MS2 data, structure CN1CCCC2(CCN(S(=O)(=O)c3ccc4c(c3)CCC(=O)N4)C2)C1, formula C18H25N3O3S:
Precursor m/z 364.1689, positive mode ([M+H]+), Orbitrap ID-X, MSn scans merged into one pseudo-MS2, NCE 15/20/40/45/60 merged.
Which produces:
58.0651:10 82.0651:10 95.0729:5 96.0807:15 108.0808:5 110.0964:21 111.1042:15 112.1121:9 118.0651:9 122.0964:7 124.1120:7 146.0600:13 153.1386:7 162.0550:27 164.0706:12 174.0663:13 210.0222:15 239.0626:14 364.1686:100
